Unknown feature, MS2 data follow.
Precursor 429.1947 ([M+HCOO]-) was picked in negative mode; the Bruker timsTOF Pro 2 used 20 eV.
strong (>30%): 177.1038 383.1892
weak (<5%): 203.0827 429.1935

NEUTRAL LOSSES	CH2O2 (formic acid from the adduct) to 383.1892
FORMULA	C21H25FN4O2
SMILES	CC(NC(=O)NC1CCN(c2ccccc2F)C1)C(=O)NCc1ccccc1
